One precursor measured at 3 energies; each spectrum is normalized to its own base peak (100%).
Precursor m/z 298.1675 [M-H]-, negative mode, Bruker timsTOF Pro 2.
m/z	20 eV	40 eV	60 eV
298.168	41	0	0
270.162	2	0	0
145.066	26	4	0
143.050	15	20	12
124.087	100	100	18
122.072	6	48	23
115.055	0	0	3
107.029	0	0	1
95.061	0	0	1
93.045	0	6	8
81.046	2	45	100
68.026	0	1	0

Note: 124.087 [C6H10N3-] is the top peak at low CE, replaced by 81.046 [C4H5N2-] once the energy is high.
FORMULA	C16H21N5O
SMILES	Cc1ccccc1CCC(=O)NC1CNCC1n1ccnn1
